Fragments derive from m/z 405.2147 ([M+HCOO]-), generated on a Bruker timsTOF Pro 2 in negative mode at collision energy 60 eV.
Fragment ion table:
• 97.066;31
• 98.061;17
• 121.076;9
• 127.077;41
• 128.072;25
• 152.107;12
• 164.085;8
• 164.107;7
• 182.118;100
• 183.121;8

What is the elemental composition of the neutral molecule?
C19H28N4O3
Q: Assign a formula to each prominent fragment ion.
182.118 C10H16NO2-, 127.077 C7H11O2-, 97.066 C6H9O-
Structure, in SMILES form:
CC1C(NC(=O)C2CCOCC2)CCN1C(=O)c1cc(C2CC2)nn1C
